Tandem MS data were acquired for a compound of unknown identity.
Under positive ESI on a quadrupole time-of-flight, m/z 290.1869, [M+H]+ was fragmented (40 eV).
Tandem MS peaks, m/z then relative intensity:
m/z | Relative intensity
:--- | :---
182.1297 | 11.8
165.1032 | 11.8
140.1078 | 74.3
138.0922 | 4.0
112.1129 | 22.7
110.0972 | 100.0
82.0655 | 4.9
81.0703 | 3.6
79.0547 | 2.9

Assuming [M+H]+, what neutral mass results? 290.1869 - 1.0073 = 289.1796 Da.
Neutral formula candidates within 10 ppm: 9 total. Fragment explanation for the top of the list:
C13H24FN3O3 -1.9 ppm, 95%
C16H23N3O2 +2.1 ppm, 100%
C9H20FN9O +7.4 ppm, 100%
Equal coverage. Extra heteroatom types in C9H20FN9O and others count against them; C16H23N3O2 stands (+2.1 ppm, RDBE 7).
Interpretation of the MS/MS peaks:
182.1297 C9H16N3O+, loss of C7H8O
165.1032 C9H13N2O+, loss of C7H11NO
140.1078 C8H14NO+, loss of C8H10N2O
138.0922 C8H12NO+, loss of C8H12N2O
112.1129 C7H14N+, loss of C9H10N2O2
110.0972 C7H12N+, loss of C9H12N2O2
82.0655 C5H8N+, loss of C11H16N2O2
81.0703 C6H9+, loss of C10H15N3O2
What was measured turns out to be C1CCN2CC(c3noc(C4CC4C4CC4)n3)OCC2C1, i.e. C16H23N3O2.
